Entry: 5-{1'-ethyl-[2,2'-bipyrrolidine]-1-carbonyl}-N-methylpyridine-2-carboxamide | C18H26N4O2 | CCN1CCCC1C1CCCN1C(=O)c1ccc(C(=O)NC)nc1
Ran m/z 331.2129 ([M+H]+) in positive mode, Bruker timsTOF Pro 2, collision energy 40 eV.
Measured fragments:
79.054 13
95.086 10
98.097 28
124.112 11
163.051 100
256.145 14
274.155 19
331.212 33
